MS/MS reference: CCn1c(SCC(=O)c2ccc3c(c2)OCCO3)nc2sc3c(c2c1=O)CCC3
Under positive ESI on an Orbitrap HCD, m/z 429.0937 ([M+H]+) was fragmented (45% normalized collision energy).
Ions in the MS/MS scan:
m/z 149.0595;0.22(C9H9O2+) 163.0388;0.09(C9H7O3+) 178.0322;0.13 178.0620;0.04(C10H10O3+) 191.0272;0.14(C9H7N2OS+) 196.0427;0.11 206.0269;0.22 207.9888;0.04(C9H6NOS2+) 219.0588;1.00(C11H11N2OS+) 237.0149;0.03(C10H9N2OS2+) 265.0098;0.06(C11H9N2O2S2+) 293.0413;0.13(C13H13N2O2S2+) 383.0531;0.04(C19H15N2O3S2+) 429.0915;0.02(C21H21N2O4S2+)
